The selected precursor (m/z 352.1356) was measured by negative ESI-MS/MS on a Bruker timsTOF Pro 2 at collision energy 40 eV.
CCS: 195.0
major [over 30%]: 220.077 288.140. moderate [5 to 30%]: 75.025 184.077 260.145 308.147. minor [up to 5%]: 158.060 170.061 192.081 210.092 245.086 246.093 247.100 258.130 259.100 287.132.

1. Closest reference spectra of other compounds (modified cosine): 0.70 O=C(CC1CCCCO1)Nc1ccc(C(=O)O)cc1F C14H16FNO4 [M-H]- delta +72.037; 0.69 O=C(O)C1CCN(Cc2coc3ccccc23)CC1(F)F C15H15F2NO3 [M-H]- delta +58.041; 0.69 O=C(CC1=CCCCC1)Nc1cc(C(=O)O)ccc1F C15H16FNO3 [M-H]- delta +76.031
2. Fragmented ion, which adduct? [M-H]-
3. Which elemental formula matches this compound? C21H20FNO3
4. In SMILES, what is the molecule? C1C(c2ccccc2)C2CCCC2N1C(=O)c1ccc(C(=O)O)cc1F
